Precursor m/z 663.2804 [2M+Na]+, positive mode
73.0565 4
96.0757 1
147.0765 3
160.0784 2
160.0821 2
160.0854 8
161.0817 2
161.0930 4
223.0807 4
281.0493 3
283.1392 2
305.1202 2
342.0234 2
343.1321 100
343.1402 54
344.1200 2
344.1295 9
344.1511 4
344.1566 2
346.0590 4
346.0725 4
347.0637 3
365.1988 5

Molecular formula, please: C16H18F2N4O. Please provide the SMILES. O=C(NCCc1cc(F)ccc1F)N1CCC(n2cccn2)C1. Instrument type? Bruker timsTOF Pro 2. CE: 60 eV. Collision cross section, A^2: 237.9.
